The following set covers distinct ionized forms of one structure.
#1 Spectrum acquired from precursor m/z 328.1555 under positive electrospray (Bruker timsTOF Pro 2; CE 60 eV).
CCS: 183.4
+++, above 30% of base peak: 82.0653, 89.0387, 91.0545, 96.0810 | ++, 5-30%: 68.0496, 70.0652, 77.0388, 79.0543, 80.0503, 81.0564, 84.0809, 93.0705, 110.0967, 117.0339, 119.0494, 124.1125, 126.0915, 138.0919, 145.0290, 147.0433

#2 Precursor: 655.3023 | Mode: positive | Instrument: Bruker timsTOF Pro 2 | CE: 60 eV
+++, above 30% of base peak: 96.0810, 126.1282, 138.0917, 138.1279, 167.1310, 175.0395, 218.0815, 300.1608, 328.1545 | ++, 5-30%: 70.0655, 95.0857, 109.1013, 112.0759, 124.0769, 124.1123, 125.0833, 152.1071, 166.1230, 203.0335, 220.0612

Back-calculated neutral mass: 327.1482 from 328.1555 as [M+H]+; 327.1475 from 655.3023 as [2M+H]+.
Chemical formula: C19H21NO4
Main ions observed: from the [M+H]+ precursor, 117.0339 C8H5O+, 110.0967 C7H12N+, 96.0810 C6H10N+, 91.0545 C7H7+, 82.0653 C5H8N+
Write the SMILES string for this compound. O=C(COc1ccc2ccc(=O)oc2c1)N1CCCC(C2CC2)C1
